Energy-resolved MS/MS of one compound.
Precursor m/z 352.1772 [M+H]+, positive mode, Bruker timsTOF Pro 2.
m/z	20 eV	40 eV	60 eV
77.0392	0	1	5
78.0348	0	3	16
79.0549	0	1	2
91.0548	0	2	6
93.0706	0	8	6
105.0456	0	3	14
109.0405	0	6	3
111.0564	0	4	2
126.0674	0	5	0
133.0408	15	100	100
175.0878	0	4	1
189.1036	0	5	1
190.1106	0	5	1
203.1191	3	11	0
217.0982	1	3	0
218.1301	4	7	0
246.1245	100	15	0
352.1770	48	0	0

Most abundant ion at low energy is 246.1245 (C13H16N3O2+); at high energy it is 133.0408 (C7H5N2O+).
1. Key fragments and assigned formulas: 246.1245 C13H16N3O2+, 203.1191 C12H15N2O+, 133.0408 C7H5N2O+, 105.0456 C6H5N2+, 78.0348 C5H4N+
2. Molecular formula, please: C19H21N5O2
3. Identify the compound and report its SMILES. Cn1c(C#N)ccc1C(=O)N1CC2CCCC2(c2nnc(C3CC3)o2)C1
